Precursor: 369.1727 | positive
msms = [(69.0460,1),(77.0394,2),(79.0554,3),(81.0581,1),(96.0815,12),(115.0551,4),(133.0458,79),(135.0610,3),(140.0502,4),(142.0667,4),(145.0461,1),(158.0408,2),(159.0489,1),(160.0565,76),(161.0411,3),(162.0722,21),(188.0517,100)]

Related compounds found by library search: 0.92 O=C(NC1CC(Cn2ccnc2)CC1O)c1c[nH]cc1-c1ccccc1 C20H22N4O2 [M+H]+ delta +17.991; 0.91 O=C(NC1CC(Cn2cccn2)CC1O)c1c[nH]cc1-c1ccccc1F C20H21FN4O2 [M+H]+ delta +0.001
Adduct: [M+H]+
Anyone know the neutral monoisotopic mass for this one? 368.1649
Formula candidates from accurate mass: C20H21FN4O2 (+1.5 ppm), C12H28N6O3S2 (-2.7 ppm), C15H30ClN2O4P (+6.1 ppm), C16H17FN10 (+8.8 ppm); 72 CHNOPSFCl formulas within 10 ppm
Q: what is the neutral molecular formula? C20H21FN4O2
Which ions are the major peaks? 188.0517 C11H7FNO+; 162.0722 C10H9FN+; 160.0565 C10H7FN+; 96.0815 C6H10N+
What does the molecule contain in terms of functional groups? amide; alcohol; benzene ring; imidazole; aryl fluoride
Structure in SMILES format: O=C(NC1CC(Cn2ccnc2)CC1O)c1c[nH]cc1-c1ccc(F)cc1
Instrument: Bruker timsTOF Pro 2
Which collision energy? 60 eV
Collision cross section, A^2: 190.7
